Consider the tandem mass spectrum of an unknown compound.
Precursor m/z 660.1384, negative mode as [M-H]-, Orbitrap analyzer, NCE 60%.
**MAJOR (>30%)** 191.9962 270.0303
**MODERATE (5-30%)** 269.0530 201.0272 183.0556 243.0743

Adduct [M-H]- -> M = 660.1384 + 1.0073 = 661.1457 Da
Formula: C32H23ClF3N7O4, +0.7 ppm, RDBE 23 (one of 563 candidates at 5 ppm).
Peak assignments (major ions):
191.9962 C8H3ClN3O-, loss of C24H19F3N4O3
183.0556 C11H7N2O-, loss of C21H15ClF3N5O3
Parts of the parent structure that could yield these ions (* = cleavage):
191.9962 *Nc1ccc(-c2noc(*)n2)c(Cl)c1
Here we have EGFR-IN-8, C32H23ClF3N7O4, whose SMILES is O=C(Nc1cccc(-c2nc(-c3ccc(NC(=O)c4cccnc4)cc3Cl)no2)c1)Nc1ccc(NC(=O)C2CC2)c(C(F)(F)F)c1.
